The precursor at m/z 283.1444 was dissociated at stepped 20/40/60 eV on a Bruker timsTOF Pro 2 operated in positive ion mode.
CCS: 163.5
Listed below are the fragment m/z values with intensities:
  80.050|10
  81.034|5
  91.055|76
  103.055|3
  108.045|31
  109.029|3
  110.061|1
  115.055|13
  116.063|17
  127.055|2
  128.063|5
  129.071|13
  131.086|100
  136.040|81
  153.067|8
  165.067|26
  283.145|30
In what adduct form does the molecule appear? [M+H]+
Formula: C17H18N2O2
What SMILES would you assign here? O=C(NCC1CC1c1ccccc1)c1ocnc1C1CC1
